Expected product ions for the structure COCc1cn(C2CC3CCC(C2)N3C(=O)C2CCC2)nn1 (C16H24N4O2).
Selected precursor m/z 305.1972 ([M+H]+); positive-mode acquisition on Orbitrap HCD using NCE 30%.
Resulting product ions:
strong (>30%): 110.0963 [C7H12N+]
medium (5-30%): 136.0757 [C8H10NO+] 163.1230
weak (<5%): 55.0542 [C4H7+] 108.0807 [C7H10N+] 192.1383 [C12H18NO+] 245.1649
